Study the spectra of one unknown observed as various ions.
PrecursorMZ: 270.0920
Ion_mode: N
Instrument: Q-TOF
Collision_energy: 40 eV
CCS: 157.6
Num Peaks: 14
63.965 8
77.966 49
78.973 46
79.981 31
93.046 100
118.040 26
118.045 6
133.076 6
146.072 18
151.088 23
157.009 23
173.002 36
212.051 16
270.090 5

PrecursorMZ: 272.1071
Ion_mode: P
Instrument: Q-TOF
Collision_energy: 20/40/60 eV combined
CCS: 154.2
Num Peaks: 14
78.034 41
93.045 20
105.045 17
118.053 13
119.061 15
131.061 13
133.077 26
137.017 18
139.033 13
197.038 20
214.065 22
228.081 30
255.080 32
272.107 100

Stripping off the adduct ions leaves 271.0993 from 270.0920 as [M-H]-; 271.0998 from 272.1071 as [M+H]+.
1. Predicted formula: C11H17N3O3S
2. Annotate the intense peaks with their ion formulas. from the [M+H]+ precursor, 255.080 C11H15N2O3S+, 228.081 C9H14N3O2S+, 214.065 C8H12N3O2S+, 133.077 C8H9N2+, 78.034 C5H4N+
3. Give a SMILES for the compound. CC1CN(c2ncccc2S(N)(=O)=O)CCCO1
